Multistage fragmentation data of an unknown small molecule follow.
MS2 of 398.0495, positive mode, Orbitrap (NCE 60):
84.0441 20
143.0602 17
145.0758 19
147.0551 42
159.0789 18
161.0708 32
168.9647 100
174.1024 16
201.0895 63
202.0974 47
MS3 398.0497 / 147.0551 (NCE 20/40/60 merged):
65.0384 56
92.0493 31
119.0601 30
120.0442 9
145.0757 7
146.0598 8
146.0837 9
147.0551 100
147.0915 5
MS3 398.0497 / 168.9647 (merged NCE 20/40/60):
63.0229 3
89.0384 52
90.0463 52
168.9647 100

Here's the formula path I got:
C19H17BrN3O2+, minus C12H11N3O2 gives C7H6Br+
adduct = [M+H]+
formula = C19H16BrN3O2
smiles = Cn1nc(-c2ccc(NC(=O)Cc3ccc(Br)cc3)cc2)ccc1=O
